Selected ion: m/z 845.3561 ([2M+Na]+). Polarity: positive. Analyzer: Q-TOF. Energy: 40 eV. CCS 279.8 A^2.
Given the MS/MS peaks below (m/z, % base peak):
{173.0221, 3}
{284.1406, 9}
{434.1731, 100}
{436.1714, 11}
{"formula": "C19H29N3O5S", "fragments": "284.1406 C11H23N3NaO2S+", "smiles": "O(C)c1ccc(C(=O)N2CCN(S(=O)(=O)N(C)C3CCCCC3)CC2)c(O)c1"}
